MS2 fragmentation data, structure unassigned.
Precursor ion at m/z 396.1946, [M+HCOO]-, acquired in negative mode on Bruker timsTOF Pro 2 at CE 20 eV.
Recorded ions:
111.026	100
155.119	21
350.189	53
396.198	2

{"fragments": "350.189 C18H25FN3O3-, 155.119 C8H15N2O-, 111.026 C6H4FO-", "formula": "C18H26FN3O3", "groups": "amide, urea, benzene ring, piperidine, aryl fluoride", "smiles": "CCNC(=O)C1CCCN(C(=O)NC(C)COc2ccc(F)cc2)C1"}
